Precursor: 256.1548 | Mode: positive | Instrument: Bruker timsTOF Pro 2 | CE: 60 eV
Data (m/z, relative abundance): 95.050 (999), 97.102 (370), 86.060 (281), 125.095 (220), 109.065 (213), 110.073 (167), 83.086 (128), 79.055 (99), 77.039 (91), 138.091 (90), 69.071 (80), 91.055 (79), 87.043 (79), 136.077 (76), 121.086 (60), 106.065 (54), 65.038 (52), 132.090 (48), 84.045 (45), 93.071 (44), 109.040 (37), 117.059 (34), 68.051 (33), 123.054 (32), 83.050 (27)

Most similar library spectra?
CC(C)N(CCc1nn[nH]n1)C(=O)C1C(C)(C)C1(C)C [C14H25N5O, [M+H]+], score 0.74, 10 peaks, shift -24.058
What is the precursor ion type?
[M+H]+
Calc. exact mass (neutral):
255.1471
Molecular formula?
C13H21NO4
Deduced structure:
CC1(C)C(C(=O)N2CCOC(C(=O)O)C2)C1(C)C
